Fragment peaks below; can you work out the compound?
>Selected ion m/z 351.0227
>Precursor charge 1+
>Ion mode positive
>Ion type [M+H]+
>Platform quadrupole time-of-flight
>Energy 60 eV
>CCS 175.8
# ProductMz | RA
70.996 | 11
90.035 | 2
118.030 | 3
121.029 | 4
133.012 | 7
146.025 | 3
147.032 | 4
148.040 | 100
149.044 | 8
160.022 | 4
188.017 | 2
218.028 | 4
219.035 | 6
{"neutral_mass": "350.0143", "precursor_ion": "C13H11N4O4S2+", "fragments": "218.028 C11H8NO2S+, 160.022 C9H6NS+, 121.029 C7H5O2+", "formula": "C13H10N4O4S2", "smiles": "O=S(=O)(Cc1csc(-c2ccc3c(c2)OCO3)n1)c1nnc[nH]1", "name": "3-{[2-(1,3-dioxaindan-5-yl)-1,3-thiazol-4-yl]methanesulfonyl}-4H-1,2,4-triazole"}
